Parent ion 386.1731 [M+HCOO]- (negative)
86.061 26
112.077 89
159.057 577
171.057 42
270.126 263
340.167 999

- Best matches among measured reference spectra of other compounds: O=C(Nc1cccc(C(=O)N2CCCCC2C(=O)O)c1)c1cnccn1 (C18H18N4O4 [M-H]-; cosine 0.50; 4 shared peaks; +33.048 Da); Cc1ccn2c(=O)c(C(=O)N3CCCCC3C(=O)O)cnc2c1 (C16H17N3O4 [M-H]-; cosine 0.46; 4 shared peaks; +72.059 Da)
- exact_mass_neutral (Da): 341.1739
- State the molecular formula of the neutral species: C19H23N3O3
- Interpreted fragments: 340.167 C19H22N3O3-, 270.126 C15H16N3O2-, 171.057 C10H7N2O-, 159.057 C9H7N2O-, 112.077 C6H10NO-
- Identify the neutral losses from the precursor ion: CH2O2 (formic acid from the adduct) to 340.167
- Functional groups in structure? amide; benzene ring; pyridine; piperidine
- Structure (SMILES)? CCCC(=O)N1CCCC(C(=O)Nc2cccc3c(=O)[nH]ccc23)C1
- Which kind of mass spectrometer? Orbitrap ID-X
- Collision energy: merged NCE 15/20/60
